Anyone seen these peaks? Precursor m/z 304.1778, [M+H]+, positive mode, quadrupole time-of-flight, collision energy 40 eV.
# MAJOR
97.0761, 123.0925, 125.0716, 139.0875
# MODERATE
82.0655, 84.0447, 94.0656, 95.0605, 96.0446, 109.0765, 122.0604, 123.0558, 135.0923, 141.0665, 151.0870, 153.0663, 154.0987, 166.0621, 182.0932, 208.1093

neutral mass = 303.1695
fragments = 153.0663 C7H9N2O2+, 141.0665 C6H9N2O2+, 125.0716 C6H9N2O+, 123.0925 C7H11N2+, 97.0761 C5H9N2+
formula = C15H21N5O2
smiles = Cc1cc(C)n(C2CN(Cc3cc(=O)n(C)c(=O)n3C)C2)n1
